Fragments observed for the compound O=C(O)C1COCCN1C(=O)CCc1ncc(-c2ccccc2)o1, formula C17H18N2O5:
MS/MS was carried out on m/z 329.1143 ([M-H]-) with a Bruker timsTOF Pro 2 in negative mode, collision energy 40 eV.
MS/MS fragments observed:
Intense [30-100%]: 144.046 [C9H6NO-], 154.066 [C11H8N-], 172.077 [C11H10NO-], 216.066
Moderate [5-30%]: 102.034, 130.052 [C5H8NO3-]
Faint [0-5%]: 65.998 [C3NO-], 94.029 [C5H4NO-], 126.036 [C9H4N-], 145.066
CCS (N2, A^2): 180.4
